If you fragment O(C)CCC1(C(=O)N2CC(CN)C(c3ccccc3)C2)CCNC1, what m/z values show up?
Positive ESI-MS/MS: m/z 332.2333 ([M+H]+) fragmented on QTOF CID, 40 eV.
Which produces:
strong (>30%): 96.081 126.092
medium (5-30%): 128.107 131.086 156.102 160.112 177.139
weak (<5%): 77.039 79.055 80.051 81.058 94.066 98.097 124.076 303.207
Collision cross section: 183.9
